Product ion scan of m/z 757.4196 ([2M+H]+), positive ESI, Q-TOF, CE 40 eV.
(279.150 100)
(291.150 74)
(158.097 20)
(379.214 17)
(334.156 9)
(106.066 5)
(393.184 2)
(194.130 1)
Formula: C22H26N4O2
Groups: amide, urea, benzene ring, indole
Smiles: c12ccccc1n(CC)cc2CC(=O)Nc1ccc(CNC(=O)NCC)cc1
